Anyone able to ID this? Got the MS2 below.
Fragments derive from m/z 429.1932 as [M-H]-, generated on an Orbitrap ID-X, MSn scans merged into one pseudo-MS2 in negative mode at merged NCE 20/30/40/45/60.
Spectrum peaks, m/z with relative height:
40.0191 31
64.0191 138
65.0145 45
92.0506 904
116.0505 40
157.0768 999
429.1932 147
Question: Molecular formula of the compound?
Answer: C25H26N4O3
Question: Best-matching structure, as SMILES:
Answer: Cc1c(C(O)=C2C(=O)C(=O)N(CCN(C)C)C2c2ccccc2)cnn1-c1ccccc1
